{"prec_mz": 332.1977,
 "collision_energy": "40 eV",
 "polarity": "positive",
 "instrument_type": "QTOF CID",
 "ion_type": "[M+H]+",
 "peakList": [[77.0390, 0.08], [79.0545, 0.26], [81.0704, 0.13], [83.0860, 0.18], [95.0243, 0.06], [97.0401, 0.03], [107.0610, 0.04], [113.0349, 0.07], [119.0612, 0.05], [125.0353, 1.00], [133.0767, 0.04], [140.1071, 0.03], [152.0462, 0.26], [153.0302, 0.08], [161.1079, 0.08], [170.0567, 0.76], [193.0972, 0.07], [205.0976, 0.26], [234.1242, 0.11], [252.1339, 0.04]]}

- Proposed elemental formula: C18H25N3O3
- Annotated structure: O=C(Cn1cc(C(=O)OC2(C3CC3)CC2)cn1)NC1CCCCC1
- Common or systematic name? [1,1'-bi(cyclopropane)]-1-yl 1-[(cyclohexylcarbamoyl)methyl]-1H-pyrazole-4-carboxylate
